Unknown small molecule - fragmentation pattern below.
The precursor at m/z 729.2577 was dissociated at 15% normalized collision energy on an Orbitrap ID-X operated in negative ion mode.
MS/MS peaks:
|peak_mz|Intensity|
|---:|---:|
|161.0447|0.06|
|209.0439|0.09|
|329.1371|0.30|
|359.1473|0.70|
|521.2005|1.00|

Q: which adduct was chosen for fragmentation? [M+HCOO]-. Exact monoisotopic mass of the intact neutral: 684.2629. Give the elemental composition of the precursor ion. C33H45O18-. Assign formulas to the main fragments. 521.2005 C26H33O11-; 359.1473 C20H23O6-; 329.1371 C19H21O5-; 209.0439 C10H9O5-; 161.0447 C6H9O5-. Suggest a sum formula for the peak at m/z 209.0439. C10H9O5-. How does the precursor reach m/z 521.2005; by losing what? C7H12O7. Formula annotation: C32H44O16. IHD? 11. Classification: Lignans, neolignans and related compounds / Lignan glycosides. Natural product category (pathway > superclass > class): Shikimates and Phenylpropanoids / Lignans / Furanoid lignans. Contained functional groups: alcohol; methoxy; glycoside; benzene ring. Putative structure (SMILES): COc1cc(CC2COC(c3ccc(OC4OC(CO)C(O)C(O)C4O)c(OC)c3)C2CO)ccc1OC1OC(CO)C(O)C(O)C1O. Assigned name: Clemastanin B.
